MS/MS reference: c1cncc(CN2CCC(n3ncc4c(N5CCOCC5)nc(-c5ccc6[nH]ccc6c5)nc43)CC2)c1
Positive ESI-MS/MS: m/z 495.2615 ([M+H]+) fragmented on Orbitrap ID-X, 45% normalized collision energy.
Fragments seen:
121.0760 | 62 (C7H9N2+); 173.1079 | 8 (C11H13N2+); 175.1234 | 100 (C11H15N2+); 321.1478 | 18 (C17H17N6O+); 387.1955 | 24 (C22H23N6O+)
